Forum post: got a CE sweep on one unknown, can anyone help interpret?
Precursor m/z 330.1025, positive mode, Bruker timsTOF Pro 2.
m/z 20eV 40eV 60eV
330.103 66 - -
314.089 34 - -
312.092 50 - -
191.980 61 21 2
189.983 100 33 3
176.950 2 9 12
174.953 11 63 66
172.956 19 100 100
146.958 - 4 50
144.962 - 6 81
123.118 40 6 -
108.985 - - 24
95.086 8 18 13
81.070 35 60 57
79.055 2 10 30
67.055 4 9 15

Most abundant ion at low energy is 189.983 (C7H6Cl2NO+); at high energy it is 172.956 (C7H3Cl2O+).
Fragmented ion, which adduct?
[M+H]+
Which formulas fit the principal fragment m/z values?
312.092 C16H20Cl2NO+; 189.983 C7H6Cl2NO+; 172.956 C7H3Cl2O+; 144.962 C6H3Cl2+; 123.118 C9H15+; 108.985 C6H2Cl+; 95.086 C7H11+; 81.070 C6H9+
From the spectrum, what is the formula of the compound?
C16H21Cl2NO2
Structure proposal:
O=C(NC(CCO)C1CCCCC1)c1ccc(Cl)cc1Cl
